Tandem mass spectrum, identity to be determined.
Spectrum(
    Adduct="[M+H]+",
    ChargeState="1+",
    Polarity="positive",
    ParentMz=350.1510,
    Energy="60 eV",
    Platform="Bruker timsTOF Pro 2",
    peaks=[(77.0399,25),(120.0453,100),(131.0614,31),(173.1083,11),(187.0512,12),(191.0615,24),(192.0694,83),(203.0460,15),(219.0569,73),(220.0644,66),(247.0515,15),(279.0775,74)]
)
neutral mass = 349.1426
precursor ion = C20H20N3O3+
neutral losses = C4H9N (pyrrolidine) to 279.0775
diagnostic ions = 77.0399 = phenyl
formula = C20H19N3O3
smiles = COC(=O)c1ccc2c(=O)n(-c3ccccc3)c(N3CCCC3)nc2c1
name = methyl 4-oxo-3-phenyl-2-(pyrrolidin-1-yl)-3,4-dihydroquinazoline-7-carboxylate
